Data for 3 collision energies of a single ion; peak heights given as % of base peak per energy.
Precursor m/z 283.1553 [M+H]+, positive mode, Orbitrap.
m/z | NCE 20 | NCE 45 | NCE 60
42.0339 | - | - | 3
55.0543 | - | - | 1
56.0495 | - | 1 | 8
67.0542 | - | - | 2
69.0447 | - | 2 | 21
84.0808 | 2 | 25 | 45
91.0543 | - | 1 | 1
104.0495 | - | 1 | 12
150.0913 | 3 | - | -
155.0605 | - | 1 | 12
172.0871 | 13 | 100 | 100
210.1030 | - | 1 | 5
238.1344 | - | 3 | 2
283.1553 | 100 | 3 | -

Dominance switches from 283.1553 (C16H19N4O+) to 172.0871 (C10H10N3+) across the collision energy range.
Fragments	172.0871 C10H10N3+; 155.0605 C10H7N2+; 84.0808 C5H10N+; 69.0447 C3H5N2+
Formula	C16H18N4O
Smiles	c1ccccc1-c1nccc(NC2CCCCNC2=O)n1
